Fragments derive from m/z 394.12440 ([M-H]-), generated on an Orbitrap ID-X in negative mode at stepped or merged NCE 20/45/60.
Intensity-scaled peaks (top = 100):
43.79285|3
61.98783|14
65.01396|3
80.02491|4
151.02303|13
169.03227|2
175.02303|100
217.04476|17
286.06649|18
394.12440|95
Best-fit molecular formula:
C16H16F3N7O2
Give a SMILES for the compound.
Cc1nc(C(=O)NC(CO)Cc2ccccc2)nn1-c1n[nH]c(C(F)(F)F)n1
